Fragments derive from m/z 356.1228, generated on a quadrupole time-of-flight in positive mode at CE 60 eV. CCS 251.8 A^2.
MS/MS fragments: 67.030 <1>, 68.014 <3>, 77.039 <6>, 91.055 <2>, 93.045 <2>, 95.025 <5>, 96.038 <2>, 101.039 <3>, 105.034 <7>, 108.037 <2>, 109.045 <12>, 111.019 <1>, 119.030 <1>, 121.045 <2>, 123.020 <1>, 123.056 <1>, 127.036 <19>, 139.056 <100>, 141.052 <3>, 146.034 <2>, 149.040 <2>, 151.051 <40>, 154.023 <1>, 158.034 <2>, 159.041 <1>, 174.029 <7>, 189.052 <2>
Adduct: [M+H]+
Fragments: 139.056 C8H8FO+; 105.034 C7H5O+; 77.039 C6H5+
Formula: C16H16F3N3O3
Smiles: COc1ccc(C(NC(=O)c2cc3n(n2)CCCO3)C(F)F)cc1F
